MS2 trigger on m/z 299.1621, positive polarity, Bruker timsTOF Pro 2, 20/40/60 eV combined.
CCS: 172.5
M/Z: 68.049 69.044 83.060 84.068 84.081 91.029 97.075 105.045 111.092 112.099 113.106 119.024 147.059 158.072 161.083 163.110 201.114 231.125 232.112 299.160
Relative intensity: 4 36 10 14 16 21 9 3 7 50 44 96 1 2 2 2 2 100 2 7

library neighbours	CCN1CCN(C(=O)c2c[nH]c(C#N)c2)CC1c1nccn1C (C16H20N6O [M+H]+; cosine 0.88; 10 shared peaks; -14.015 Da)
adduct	[M+H]+
formula	C15H18N6O
smiles	CCN1CCN(C(=O)c2c[nH]c(C#N)c2)CC1c1ncc[nH]1
